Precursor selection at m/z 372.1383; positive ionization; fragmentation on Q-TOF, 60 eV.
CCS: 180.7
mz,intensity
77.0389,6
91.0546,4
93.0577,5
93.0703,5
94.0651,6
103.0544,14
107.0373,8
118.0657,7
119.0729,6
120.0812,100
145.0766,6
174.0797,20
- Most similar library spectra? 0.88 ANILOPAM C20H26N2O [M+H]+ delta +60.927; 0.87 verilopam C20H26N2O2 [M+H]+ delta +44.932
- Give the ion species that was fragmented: [M+H]+
- From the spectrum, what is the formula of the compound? C19H21N3O3S
- Report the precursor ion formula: C19H22N3O3S+
- Peaks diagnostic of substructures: 91.0546 = benzyl/tropylium; 77.0389 = phenyl
- Tentative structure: CC(Nc1ccc2oc(C3CC3)nc2c1)c1ccc(NS(C)(=O)=O)cc1
